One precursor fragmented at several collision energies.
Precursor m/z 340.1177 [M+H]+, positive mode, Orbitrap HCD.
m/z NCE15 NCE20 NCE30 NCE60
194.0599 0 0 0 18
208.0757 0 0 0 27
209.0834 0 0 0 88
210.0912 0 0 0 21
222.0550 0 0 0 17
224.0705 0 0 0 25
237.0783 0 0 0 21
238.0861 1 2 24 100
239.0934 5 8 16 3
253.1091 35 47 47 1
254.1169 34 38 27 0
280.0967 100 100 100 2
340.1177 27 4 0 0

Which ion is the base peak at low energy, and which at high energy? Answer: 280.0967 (C17H14NO3+) and 238.0861 (C15H12NO2+), respectively.
FRAGMENTS	280.0967 C17H14NO3+; 254.1169 C16H16NO2+; 238.0861 C15H12NO2+; 237.0783 C15H11NO2+
FORMULA	C19H17NO5
NAME	mofezolac
SMILES	COc1ccc(-c2noc(CC(=O)O)c2-c2ccc(OC)cc2)cc1
